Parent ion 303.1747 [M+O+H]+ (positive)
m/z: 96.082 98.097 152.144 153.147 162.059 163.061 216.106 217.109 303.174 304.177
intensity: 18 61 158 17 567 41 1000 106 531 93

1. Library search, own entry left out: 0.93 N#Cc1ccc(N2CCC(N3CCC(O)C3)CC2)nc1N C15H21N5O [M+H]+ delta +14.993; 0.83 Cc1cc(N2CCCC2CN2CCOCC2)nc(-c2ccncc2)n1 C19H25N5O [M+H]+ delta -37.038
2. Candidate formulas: C9H21F3N6O (-1.3 ppm), C14H23F5 (+1.8 ppm), C14H26N2O2S (+3.5 ppm), C16H27ClO2 (+8.9 ppm), C9H24F2N6S (-9.1 ppm); 14 CHNOPSFCl formulas within 10 ppm
3. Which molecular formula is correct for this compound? C14H26N2O2S
4. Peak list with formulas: 216.106 C10H18NO2S+, 162.059 C6H12NO2S+, 152.144 C10H18N+, 98.097 C6H12N+
5. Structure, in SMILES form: O=S(=O)(CC1CC1)N1CCCC(N2CCCC2)CC1
6. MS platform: Bruker timsTOF Pro 2
7. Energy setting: 20 eV
